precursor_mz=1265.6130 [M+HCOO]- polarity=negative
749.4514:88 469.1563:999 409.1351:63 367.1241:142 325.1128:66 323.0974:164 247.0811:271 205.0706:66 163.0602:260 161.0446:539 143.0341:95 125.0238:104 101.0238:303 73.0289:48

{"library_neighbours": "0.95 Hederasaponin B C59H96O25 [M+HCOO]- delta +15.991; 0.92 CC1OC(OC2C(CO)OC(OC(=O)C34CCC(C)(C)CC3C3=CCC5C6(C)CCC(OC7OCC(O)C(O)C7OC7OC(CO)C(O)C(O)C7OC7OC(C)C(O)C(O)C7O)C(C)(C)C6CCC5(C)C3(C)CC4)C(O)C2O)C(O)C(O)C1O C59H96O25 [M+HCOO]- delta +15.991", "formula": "C59H96O26", "fragments": "367.1241 C14H23O11-, 323.0974 C12H19O10-, 247.0811 C10H15O7-, 163.0602 C6H11O5-, 161.0446 C6H9O5-, 143.0341 C6H7O4-, 125.0238 C6H5O3-, 101.0238 C4H5O3-", "class": "Lipids and lipid-like molecules / Prenol lipids", "np_class": "Terpenoids > Triterpenoids > Oleanane triterpenoids", "smiles": "OC1C(O)C(COC2OC(CO)C(OC3OC(C)C(O)C(O)C3O)C(O)C2O)OC(OC(=O)C23CCC(C)(C)CC2C2=CCC4C5(C)CCC(OC6OCC(O)C(O)C6OC6OC(CO)C(O)C(O)C6O)C(C)(C)C5CCC4(C)C2(C)CC3)C1O", "name": "Ciwujianoside A1", "reported_from": "Eleutherococcus senticosus, Anemone flaccida and others", "instrument": "Orbitrap ID-X", "collision_energy": "20% (normalized)"}
